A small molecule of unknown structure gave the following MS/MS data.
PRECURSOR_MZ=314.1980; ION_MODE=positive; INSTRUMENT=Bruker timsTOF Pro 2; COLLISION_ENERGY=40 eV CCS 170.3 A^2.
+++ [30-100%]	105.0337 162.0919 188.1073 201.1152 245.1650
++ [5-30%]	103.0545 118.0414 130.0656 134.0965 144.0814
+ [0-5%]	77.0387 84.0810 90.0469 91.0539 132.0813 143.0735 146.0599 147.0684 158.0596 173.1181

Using [M+H]+, the arithmetic 314.1980 - 1.0073 gives 313.1907 Da for M.
For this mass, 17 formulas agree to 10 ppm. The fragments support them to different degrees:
C17H23N5O +1.5 ppm, 99%
C14H24FN5O2 -2.2 ppm, 76%
C15H28N3O2P -3.8 ppm, 27%
C14H27N5OS -9.3 ppm, 27%
Fragment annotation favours C17H23N5O, with a +1.5 ppm error and RDBE of 9.
Can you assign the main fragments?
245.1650 C15H21N2O+, loss of C2H3N3
201.1152 C11H13N4+, loss of C6H11NO
188.1073 C12H14NO+, loss of C5H10N4
162.0919 C10H12NO+, loss of C7H12N4
144.0814 C10H10N+, loss of C7H14N4O
134.0965 C9H12N+, loss of C8H12N4O
130.0656 C9H8N+, loss of C8H16N4O
118.0414 C6H4N3+, loss of C11H20N2O
105.0337 C7H5O+, loss of C10H19N5; benzoyl
Assign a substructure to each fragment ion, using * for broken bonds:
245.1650 *CC1CCCN1C(=O)c1ccc(CN(C)C)cc1
162.0919 *C(=O)c1ccc(CN(C)C)cc1
134.0965 *c1ccc(CN(C)C)cc1
105.0337 *C(=O)c1ccc(*)cc1
Everything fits CN(C)Cc1ccc(C(=O)N2CCCC2Cn2ccnn2)cc1, a C17H23N5O molecule.
